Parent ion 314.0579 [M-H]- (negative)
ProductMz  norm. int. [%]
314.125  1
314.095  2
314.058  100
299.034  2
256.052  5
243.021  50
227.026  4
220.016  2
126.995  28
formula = C17H14ClNO3
fragments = 256.052 C15H11ClNO-, 243.021 C14H8ClO2-, 227.026 C14H8ClO-, 126.995 C6H4ClO-
groups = lactam, benzene ring, aryl chloride
smiles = CN1CC(O)=C(c2ccccc2Oc2ccc(Cl)cc2)C1=O
instrument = Orbitrap ID-X
collision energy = 20% (normalized)
